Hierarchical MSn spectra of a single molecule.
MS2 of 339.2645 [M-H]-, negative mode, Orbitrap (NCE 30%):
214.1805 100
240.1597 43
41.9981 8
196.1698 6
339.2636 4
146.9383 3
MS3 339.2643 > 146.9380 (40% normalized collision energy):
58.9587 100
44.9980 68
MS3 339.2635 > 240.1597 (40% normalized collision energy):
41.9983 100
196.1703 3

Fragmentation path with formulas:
C19H35N2O3- -(C6H13N)-> C13H22NO3-
Formula	C19H36N2O3
Smiles	O=C(O)CCCCCCCCCCCNC(=O)NC1CCCCC1
Name	CUDA
